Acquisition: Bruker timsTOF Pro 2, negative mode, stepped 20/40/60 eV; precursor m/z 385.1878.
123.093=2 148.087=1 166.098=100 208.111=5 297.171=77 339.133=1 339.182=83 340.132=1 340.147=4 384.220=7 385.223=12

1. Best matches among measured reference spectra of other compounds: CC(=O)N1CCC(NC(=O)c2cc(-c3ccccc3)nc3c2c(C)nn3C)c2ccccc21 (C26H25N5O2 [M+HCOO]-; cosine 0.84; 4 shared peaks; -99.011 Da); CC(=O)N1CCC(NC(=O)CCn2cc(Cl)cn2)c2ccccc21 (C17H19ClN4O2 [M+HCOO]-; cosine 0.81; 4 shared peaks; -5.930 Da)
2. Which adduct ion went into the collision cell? [M+HCOO]-
3. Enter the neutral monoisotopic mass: 340.1899
4. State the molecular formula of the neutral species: C19H24N4O2
5. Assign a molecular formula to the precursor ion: C20H25N4O4-
6. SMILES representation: CC(=O)N1CCC(NC(=O)CCc2cn(C)nc2C)c2ccccc21
